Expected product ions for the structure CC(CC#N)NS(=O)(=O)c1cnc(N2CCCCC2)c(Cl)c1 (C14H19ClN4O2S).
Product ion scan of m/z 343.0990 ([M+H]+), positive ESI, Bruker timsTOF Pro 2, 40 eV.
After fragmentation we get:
83.0605(11)|84.0812(100)|111.9954(7)|115.0065(8)|119.0607(7)|120.0690(5)|127.0063(21)|128.0271(8)|129.0224(11)|143.0012(6)|145.0169(9)|153.0219(5)|154.0299(41)|155.0375(55)|170.0245(11)|171.0324(39)|194.0487(12)|210.0435(28)|218.9996(24)|302.0729(75)
Ion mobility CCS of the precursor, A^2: 181.9
